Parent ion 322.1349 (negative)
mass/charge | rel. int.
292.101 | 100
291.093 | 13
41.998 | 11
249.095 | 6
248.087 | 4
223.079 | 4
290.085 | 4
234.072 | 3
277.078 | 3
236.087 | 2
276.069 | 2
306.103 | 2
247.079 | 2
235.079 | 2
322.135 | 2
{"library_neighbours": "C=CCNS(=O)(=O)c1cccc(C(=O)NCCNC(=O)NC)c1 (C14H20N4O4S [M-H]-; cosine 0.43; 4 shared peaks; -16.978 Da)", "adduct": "[M-H]-", "candidate_formulas": "C22H17N3 (-0.2 ppm), C14H27ClNO3P (+1.4 ppm), C11H19F6N3O (-3.3 ppm), C19H18FN3O (-3.8 ppm), C11H20ClF2N7 (-4.6 ppm); 17 CHNOPSFCl formulas within 5 ppm", "formula": "C19H18FN3O", "precursor_ion": "C19H17FN3O-", "rdbe": "12", "instrument": "Orbitrap ID-X", "collision_energy": "NCE 60%"}
